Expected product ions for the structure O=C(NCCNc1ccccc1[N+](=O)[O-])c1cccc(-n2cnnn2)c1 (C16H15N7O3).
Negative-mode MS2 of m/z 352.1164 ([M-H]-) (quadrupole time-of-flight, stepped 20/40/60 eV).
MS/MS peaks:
116.039	75
117.046	87
133.041	83
137.036	68
142.042	34
172.051	72
324.111	100
352.117	50
